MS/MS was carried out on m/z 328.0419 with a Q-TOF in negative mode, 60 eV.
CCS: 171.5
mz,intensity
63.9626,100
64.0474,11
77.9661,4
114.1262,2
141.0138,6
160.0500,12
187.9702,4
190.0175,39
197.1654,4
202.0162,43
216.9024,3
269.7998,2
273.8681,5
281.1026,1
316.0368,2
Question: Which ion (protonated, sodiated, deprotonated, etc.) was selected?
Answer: [M-H]-
Question: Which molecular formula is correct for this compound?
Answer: C14H16ClNO4S
Question: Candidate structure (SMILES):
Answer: O=S(=O)(c1ccc(C)cc1Cl)N1CCCC2CC21C(=O)O
